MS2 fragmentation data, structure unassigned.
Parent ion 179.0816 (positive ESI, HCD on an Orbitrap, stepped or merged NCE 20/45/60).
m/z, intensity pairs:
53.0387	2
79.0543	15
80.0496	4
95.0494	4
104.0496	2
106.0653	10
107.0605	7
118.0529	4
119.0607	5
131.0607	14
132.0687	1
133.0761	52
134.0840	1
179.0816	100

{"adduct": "[M+H]+", "neutral_losses": "CH2O2 (formic acid (or H2O + CO)) to 133.0761", "formula": "C9H10N2O2", "smiles": "O=C(O)C1CCc2ncncc2C1"}
